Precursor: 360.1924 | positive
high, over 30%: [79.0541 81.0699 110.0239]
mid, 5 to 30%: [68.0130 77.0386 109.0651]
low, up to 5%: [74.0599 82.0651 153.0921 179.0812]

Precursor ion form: [M+H]+. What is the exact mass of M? 359.1845. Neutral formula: C19H25N3O4. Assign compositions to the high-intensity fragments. 110.0239 C5H4NO2+, 81.0699 C6H9+, 79.0541 C6H7+. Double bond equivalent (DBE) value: 9. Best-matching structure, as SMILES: Cc1ocnc1C(=O)N1CCC2(C1)CN(C(=O)C1C3CCCC31)CCO2. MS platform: Bruker timsTOF Pro 2. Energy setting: 60 eV. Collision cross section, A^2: 183.1.
